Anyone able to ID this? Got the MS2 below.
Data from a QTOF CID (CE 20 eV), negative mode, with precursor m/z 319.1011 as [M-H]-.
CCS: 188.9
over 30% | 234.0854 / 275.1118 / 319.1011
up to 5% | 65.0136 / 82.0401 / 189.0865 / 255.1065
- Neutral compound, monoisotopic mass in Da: 320.1096
- Formula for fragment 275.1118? C11H14F3N4O-
- Which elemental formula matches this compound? C12H15F3N4O3
- Please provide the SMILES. O=C(O)c1cc(NC(=O)C2CCCN(CC(F)(F)F)C2)n[nH]1
- Name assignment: 3-[1-(2,2,2-trifluoroethyl)piperidine-3-amido]-1H-pyrazole-5-carboxylic acid
